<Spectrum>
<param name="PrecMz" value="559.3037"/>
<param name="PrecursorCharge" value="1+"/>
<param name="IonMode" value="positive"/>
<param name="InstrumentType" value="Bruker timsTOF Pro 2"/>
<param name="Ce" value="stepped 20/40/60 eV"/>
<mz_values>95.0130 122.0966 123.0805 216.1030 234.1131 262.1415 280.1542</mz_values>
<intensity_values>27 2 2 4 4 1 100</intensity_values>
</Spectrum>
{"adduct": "[2M+H]+", "formula": "C15H21NO4", "smiles": "CCOC1CC(O)C12CCN(C(=O)c1ccoc1)CC2"}
